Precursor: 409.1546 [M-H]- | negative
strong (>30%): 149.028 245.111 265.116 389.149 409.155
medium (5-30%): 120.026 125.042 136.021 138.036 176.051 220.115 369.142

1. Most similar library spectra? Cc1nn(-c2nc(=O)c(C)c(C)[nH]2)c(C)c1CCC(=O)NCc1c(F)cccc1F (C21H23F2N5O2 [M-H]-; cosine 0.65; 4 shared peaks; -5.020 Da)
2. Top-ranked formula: C21H22F4N2O2
3. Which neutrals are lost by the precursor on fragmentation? FH (hydrogen fluoride) to 389.149
4. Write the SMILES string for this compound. N(Cc1ccc(F)cc1F)C(=O)CCC(C)(C)C(=O)NCc1ccc(F)cc1F
5. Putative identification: N,N'-bis[(2,4-difluorophenyl)methyl]-2,2-dimethylpentanediamide
6. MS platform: Bruker timsTOF Pro 2
7. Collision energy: 20/40/60 eV combined
8. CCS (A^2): 192.6
